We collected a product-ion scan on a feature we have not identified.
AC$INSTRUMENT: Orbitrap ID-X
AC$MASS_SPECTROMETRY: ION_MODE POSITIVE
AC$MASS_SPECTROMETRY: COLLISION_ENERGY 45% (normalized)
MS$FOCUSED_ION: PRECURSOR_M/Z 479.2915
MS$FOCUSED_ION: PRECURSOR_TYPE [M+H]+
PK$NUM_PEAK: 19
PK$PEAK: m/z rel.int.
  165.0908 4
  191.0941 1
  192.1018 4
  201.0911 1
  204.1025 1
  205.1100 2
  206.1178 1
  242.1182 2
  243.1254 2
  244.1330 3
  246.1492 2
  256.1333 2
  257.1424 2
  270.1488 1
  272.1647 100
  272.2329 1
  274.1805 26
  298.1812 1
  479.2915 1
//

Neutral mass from [M+H]+: 479.2915 - 1.0073 = 478.2842 Da.
55 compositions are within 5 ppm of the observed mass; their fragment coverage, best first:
C26H39FN2O5 -0.2 ppm, 100%
C22H38N8O2S +0.8 ppm, 100%
C29H38N2O4 +2.2 ppm, 100%
C19H37ClF2N10 -3.6 ppm, 96%
C16H37F3N8O5 +0.7 ppm, 87%
Result: C29H38N2O4 (+2.2 ppm, RDBE 12). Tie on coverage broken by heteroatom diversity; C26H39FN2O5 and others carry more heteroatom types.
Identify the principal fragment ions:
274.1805 C17H24NO2+, loss of C12H15NO2
272.1647 C17H22NO2+, loss of C12H17NO2
244.1330 C15H18NO2+, loss of C14H21NO2
192.1018 C11H14NO2+, loss of C18H25NO2
165.0908 C10H13O2+, loss of C19H26N2O2
Cleavage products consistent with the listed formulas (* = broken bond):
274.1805 *C1CC2c3cc(OC)c(OC)cc3CCN2CC1CC
272.1647 *C1CC2c3cc(OC)c(OC)cc3CCN2CC1CC
244.1330 *C1CC2c3cc(OC)c(OC)cc3CCN2CC1*
192.1018 *C1=NCCc2cc(OC)c(OC)cc21
Q: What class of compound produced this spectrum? Alkaloids and derivatives / Emetine alkaloids
The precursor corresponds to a C29H38N2O4 species with structure CCC1CN2CCc3cc(OC)c(OC)cc3C2CC1CC1=NCCc2cc(OC)c(OC)cc21.
